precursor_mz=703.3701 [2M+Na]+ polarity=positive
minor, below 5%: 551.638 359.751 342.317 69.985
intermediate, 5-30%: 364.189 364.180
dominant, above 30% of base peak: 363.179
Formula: C19H24N4O2
Fragments: 363.179 C19H24N4NaO2+
Instrument: Bruker timsTOF Pro 2
Collision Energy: 60 eV
Ccs: 259.1
